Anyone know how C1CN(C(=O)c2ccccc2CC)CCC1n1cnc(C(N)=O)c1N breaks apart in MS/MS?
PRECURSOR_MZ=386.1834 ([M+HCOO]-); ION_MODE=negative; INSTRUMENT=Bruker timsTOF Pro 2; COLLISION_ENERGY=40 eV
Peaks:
| ProductMz | intensity | annotation |
| :-: | :-: | :-: |
| 107.0340 | 2 |  |
| 108.0197 | 15 | C4H2N3O- |
| 110.0836 | 2 |  |
| 125.0460 | 100 | C4H5N4O- |
| 148.0779 | 20 | C9H10NO- |
| 191.0923 | 11 | C9H11N4O- |
CCS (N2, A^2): 197.4
